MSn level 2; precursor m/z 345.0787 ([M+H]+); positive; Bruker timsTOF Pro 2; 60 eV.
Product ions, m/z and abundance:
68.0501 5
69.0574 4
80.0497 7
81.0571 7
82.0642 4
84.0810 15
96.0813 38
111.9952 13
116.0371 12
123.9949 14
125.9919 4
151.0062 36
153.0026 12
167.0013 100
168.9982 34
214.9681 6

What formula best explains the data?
C13H17ClN4O3S
Tentative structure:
CN1CCC(O)(CNS(=O)(=O)c2c[nH]c3ncc(Cl)cc23)C1
